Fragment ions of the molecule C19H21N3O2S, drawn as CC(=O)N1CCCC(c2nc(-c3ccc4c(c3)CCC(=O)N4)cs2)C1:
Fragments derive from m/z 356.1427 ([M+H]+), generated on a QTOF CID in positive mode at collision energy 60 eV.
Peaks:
30-100%: [203.041; 244.067 [C13H12N2OS+]; 281.075 [C16H13N2OS+]; 282.082 [C16H14N2OS+]; 285.106 [C16H17N2OS+]]
5-30%: [84.082 [C5H10N+]; 171.069; 174.038 [C10H8NS+]; 175.045 [C10H9NS+]; 202.033; 257.075 [C14H13N2OS+]; 297.106 [C17H17N2OS+]]
